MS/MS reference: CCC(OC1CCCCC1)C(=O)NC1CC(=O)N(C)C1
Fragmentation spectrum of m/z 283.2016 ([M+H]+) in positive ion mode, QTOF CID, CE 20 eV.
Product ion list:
strong (>30%): 98.060 [C5H8NO+] 201.124 [C9H17N2O3+]
medium (5-30%): 83.086 [C6H11+] 115.087 [C5H11N2O+]
weak (<5%): 283.201 [C15H27N2O3+]
CCS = 174.8
